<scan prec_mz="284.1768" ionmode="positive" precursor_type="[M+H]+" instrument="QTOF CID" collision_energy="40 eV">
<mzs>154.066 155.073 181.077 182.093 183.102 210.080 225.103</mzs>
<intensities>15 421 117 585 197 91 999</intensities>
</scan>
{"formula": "C17H21N3O", "smiles": "C(C)(NC(=O)N(C)CC)c1ccc(-c2ccncc2)cc1"}
